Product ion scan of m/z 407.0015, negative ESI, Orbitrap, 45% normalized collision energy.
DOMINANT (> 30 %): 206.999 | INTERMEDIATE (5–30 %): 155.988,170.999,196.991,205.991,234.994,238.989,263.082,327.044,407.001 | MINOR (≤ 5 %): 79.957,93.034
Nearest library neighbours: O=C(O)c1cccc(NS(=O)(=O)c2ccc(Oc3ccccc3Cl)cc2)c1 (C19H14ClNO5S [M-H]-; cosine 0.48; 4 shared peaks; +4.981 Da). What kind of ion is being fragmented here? [M-H]-. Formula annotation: C16H12N2O7S2. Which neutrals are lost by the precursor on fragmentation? O3S (sulfur trioxide) to 327.044. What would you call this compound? Food Yellow 3 free acid. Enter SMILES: O=S(=O)(O)c1ccc(N=Nc2c(O)ccc3cc(S(=O)(=O)O)ccc23)cc1.
